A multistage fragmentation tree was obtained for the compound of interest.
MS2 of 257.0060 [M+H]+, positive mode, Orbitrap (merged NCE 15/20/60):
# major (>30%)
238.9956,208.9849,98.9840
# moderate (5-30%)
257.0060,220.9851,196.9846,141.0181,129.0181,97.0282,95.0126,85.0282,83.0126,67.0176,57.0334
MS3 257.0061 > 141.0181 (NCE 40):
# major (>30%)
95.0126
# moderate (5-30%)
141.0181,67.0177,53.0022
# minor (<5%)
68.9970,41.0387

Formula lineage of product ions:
C6H10O9P+ -(H5O5P)-> C6H5O4+
Q: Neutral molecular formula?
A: C6H9O9P
Q: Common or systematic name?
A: L-Ascorbic acid 2-phosphate
Q: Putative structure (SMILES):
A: C(O)(CO)C1OC(=O)C(OP(=O)(O)O)=C1O
